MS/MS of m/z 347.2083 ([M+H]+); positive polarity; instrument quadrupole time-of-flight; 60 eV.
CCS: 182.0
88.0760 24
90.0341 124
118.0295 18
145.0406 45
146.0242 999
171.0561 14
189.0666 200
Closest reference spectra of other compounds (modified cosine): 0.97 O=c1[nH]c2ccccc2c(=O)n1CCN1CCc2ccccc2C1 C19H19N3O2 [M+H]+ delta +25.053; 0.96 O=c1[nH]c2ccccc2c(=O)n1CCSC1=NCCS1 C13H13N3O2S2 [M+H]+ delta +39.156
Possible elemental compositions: C9H28FN8O3P (+1.2 ppm), C18H26N4O3 (+1.5 ppm), C15H27FN4O4 (-1.8 ppm), C12H27N8O2P (+4.5 ppm); 28 CHNOPSFCl formulas within 10 ppm
Formula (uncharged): C18H26N4O3
Product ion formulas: 189.0666 C10H9N2O2+, 145.0406 C8H5N2O+
SMILES: CC1(C)CN(c2nc3ccccc3c(=O)n2CCO)CCN1CCO
Name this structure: 3-(2-hydroxyethyl)-2-[4-(2-hydroxyethyl)-3,3-dimethylpiperazin-1-yl]-3,4-dihydroquinazolin-4-one
